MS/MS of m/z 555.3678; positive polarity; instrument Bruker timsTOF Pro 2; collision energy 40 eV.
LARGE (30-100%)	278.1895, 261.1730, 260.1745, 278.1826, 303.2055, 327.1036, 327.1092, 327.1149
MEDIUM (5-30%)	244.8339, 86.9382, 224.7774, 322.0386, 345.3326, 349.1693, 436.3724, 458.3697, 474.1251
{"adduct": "[2M+H]+", "formula": "C15H23N3O2", "precursor_ion": "C30H47N6O4+", "smiles": "c1nn(C)cc1C(=O)N1CC(C)(C)OC2(CCCC2)C1"}
